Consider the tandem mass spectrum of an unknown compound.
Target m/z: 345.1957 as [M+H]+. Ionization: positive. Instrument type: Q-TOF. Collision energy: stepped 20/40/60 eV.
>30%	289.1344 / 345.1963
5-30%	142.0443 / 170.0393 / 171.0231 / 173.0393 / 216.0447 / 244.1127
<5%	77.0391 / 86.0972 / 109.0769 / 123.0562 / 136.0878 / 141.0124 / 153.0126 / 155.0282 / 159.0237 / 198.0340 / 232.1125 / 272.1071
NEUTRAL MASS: 344.1882
FORMULA: C15H28N4O3S
SMILES: CCN(CC)S(=O)(=O)c1c(C)nn(CC(=O)NC(C)(C)C)c1C
NAME: N-tert-butyl-2-[4-(diethylsulfamoyl)-3,5-dimethyl-1H-pyrazol-1-yl]acetamide
